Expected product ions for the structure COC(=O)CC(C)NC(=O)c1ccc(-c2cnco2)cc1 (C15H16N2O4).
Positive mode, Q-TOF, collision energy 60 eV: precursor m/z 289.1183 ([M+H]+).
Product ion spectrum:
89.039 100 C7H5+
116.050 16 C8H6N+
117.034 7
172.041 7 C10H6NO2+
144.045 4 C9H6NO+
